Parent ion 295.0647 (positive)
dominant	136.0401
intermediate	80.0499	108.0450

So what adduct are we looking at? [M+H]+
What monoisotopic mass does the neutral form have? 294.0571
What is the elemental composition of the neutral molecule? C14H12ClFN2O2
Main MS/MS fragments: 136.0401 C7H6NO2+; 80.0499 C5H6N+
Compound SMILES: Cc1ccc(C(=O)N(C)c2ccc(F)c(Cl)c2)c(=O)[nH]1
Identified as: N-(3-chloro-4-fluorophenyl)-N,6-dimethyl-2-oxo-1,2-dihydropyridine-3-carboxamide
MS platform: Bruker timsTOF Pro 2
Energy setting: 20/40/60 eV combined
CCS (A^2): 161.8
